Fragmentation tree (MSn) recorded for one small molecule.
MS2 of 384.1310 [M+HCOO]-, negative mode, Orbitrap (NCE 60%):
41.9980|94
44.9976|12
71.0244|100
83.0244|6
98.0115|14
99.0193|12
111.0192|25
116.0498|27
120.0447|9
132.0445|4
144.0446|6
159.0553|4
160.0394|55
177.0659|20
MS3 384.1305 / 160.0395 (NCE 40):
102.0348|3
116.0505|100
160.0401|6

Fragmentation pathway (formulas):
C18H18N5O5-, minus C9H12N4O3 gives C9H6NO2-
1. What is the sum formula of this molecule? C17H17N5O3
2. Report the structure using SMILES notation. Cn1cccc1-c1noc(CNC(=O)CNC(=O)c2ccccc2)n1
